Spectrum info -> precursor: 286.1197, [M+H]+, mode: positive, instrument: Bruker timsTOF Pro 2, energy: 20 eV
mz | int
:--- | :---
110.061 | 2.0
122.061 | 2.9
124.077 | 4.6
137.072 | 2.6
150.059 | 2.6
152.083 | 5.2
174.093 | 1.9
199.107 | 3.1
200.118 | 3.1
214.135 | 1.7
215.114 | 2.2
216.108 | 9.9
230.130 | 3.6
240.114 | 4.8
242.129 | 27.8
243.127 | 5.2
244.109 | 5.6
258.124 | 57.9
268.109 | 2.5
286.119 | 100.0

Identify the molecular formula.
C15H15N3O3
Give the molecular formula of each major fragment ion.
258.124 C14H16N3O2+; 244.109 C13H14N3O2+; 242.129 C14H16N3O+; 240.114 C14H14N3O+; 124.077 C7H10NO+
Losses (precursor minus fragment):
CO (carbon monoxide) to 258.124
Predicted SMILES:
c12onc(-c3nc(-c4cc(C)oc4C)no3)c1CCCC2
